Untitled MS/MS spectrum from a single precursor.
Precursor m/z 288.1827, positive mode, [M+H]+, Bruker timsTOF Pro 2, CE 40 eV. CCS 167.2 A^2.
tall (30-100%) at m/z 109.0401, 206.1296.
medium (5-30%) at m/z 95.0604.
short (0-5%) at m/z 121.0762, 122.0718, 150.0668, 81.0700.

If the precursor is [M+H]+, then M = 288.1827 - 1.0073 = 287.1754 Da.
For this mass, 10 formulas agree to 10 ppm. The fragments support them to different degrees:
C12H22FN5O2 -1.1 ppm, 100%
C7H23ClFN9 +1.8 ppm, 51%
C15H21N5O +2.8 ppm, 100%
C13H26N3O2P -2.9 ppm, 58%
C12H25N5OS -8.9 ppm, 58%
Result: C15H21N5O (+2.8 ppm, RDBE 8). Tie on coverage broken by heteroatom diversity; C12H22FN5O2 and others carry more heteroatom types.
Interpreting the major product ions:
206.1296 C11H16N3O+, loss of C4H6N2
109.0401 C5H5N2O+, loss of C10H17N3
95.0604 C5H7N2+, loss of C10H15N3O
Which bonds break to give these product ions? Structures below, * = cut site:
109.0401 *C(=O)c1ccnn1C
95.0604 *Cn1cc(C)cn1
It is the C15H21N5O compound drawn as C1CCCC(Cn2cc(C)cn2)N1C(=O)c1ccnn1C.
